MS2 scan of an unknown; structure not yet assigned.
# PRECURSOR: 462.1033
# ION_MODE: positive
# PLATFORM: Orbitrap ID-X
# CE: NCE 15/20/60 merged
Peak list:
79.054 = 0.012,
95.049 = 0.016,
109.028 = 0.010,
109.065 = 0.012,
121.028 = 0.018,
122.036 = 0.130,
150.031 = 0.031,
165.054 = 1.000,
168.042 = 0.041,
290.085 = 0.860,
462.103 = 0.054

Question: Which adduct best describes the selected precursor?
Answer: [M+H]+
Question: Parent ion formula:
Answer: C22H24NO6S2+
Question: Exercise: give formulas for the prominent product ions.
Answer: 290.085 C15H16NO3S+; 165.054 C9H9O3+; 150.031 C8H6O3+; 122.036 C7H6O2+
Question: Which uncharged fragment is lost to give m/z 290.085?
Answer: C7H8O3S
Question: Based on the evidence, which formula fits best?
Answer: C22H23NO6S2
Question: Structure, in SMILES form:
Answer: COc1ccc(S(=O)(=O)C(CNC(=O)c2cccc(OC)c2OC)c2cccs2)cc1
